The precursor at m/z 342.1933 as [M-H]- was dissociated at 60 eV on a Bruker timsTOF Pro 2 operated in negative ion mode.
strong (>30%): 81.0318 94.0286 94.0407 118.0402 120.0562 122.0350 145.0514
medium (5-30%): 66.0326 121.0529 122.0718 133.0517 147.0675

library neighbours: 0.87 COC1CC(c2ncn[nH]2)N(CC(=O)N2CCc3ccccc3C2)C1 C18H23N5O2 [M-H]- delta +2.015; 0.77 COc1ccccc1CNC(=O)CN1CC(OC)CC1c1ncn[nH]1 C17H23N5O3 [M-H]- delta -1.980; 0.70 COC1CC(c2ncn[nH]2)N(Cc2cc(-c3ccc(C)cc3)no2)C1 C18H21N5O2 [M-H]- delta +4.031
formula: C18H25N5O2
fragments: 147.0675 C7H7N4-, 145.0514 C7H5N4-, 122.0718 C6H8N3-, 122.0350 C5H4N3O-, 120.0562 C6H6N3-, 118.0402 C6H4N3-, 94.0407 C4H4N3-, 94.0286 C5H4NO-
rdbe: 9
smiles: Cc1ccccc1CN(C)C(=O)CN1CC(OC)CC1c1ncn[nH]1
